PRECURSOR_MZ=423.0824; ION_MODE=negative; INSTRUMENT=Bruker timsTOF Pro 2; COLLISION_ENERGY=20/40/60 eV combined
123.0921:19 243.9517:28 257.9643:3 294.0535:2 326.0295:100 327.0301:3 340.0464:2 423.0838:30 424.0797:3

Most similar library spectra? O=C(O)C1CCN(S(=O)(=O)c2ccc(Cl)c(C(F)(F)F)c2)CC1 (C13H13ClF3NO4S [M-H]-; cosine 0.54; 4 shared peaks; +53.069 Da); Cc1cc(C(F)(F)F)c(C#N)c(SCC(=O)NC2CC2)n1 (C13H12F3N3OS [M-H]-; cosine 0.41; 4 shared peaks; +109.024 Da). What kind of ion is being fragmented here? [M-H]-. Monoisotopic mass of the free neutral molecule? 424.0891. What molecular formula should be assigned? C19H22Cl2N4OS. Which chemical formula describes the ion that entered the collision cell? C19H21Cl2N4OS-. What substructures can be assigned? amide; thioether; benzene ring; aryl chloride. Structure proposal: O=C(CSc1nnc(-c2ccc(Cl)cc2Cl)n1C1CCCCC1)NC1CC1. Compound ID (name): 2-{[4-cyclohexyl-5-(2,4-dichlorophenyl)-4H-1,2,4-triazol-3-yl]sulfanyl}-N-cyclopropylacetamide.
